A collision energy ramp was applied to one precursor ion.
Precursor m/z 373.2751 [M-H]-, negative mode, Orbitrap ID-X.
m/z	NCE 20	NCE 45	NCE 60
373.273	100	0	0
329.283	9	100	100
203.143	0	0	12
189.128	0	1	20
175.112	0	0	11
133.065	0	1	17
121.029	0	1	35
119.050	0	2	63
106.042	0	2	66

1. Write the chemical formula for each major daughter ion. 203.143 C14H19O-; 189.128 C13H17O-; 175.112 C12H15O-; 133.065 C9H9O-; 121.029 C7H5O2-; 119.050 C8H7O-; 106.042 C7H6O-
2. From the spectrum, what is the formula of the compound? C24H38O3
3. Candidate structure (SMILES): CCCCCCC=CCCCCCCCCCc1cccc(O)c1C(=O)O
4. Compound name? Ginkgolic acid C17:1
5. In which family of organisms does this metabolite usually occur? Ginkgoaceae
